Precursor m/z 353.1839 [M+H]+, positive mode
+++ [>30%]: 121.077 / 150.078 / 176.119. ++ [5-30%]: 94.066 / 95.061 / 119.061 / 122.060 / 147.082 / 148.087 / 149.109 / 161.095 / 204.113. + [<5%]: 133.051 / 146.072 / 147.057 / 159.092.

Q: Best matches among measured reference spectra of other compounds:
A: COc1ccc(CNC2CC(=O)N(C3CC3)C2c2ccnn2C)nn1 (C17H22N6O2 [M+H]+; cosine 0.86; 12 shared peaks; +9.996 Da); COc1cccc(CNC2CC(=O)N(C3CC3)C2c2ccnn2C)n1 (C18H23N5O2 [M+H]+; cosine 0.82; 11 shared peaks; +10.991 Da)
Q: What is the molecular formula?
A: C17H20N8O
Q: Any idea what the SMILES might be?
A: C1CC1N1C(=O)CC(Nc2ncnc3c2cnn3C)C1c1ccnn1C
Q: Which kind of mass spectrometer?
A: Bruker timsTOF Pro 2
Q: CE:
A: 40 eV
Q: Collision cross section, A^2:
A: 183.4
